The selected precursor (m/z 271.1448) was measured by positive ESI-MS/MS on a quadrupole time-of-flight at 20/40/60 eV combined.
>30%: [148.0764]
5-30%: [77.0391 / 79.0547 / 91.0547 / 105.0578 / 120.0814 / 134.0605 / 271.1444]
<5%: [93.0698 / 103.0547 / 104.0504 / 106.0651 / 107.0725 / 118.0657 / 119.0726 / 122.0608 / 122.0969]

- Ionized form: [M+H]+
- From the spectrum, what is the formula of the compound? C16H18N2O2
- Please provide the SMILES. c1cc(C(=O)Nc2ccc(OC)cc2)ccc1N(C)C
- Which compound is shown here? 4-(dimethylamino)-N-(4-methoxyphenyl)benzamide
